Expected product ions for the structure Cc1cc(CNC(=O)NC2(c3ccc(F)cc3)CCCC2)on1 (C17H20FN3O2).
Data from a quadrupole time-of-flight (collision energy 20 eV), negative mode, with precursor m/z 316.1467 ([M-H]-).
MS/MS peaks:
70.0312 3
95.0299 3
96.0098 32
109.0423 4
111.0559 9
137.0350 10
154.0638 22
204.0836 22
220.1090 2
233.1099 23
316.1467 100
CCS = 175.8
